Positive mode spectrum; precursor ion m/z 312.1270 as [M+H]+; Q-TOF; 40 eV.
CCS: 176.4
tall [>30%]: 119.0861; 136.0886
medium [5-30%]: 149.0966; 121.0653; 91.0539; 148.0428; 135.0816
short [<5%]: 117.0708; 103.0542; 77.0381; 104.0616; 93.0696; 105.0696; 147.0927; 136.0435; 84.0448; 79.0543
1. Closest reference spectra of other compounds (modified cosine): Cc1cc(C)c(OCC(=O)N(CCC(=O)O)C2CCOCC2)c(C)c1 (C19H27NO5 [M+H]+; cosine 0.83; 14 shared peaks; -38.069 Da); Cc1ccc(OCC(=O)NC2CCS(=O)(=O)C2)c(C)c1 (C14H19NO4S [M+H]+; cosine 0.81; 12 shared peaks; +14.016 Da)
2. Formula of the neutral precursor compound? C15H21NO4S
3. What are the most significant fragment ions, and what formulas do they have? 149.0966 C10H13O+; 136.0886 C9H12O+; 119.0861 C9H11+
4. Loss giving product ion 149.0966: C5H9NO3S
5. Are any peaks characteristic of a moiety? 77.0381 = phenyl
6. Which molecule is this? N-(1,1-dioxo-1lambda6-thiolan-3-yl)-2-(2,4,6-trimethylphenoxy)acetamide
7. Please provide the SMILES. Cc1cc(C)c(OCC(=O)NC2CCS(=O)(=O)C2)c(C)c1
